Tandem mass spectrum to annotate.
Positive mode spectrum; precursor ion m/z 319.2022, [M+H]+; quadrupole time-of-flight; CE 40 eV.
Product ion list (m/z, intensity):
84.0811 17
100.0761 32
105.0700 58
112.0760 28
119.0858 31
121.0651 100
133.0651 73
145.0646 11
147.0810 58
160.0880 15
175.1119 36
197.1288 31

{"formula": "C18H26N2O3", "groups": "amide, benzene ring", "name": "N-{[2-(cyclopropylmethoxy)-4-methylphenyl]methyl}-2-acetamido-2-methylpropanamide", "smiles": "CC(=O)NC(C)(C)C(=O)NCc1ccc(C)cc1OCC1CC1"}
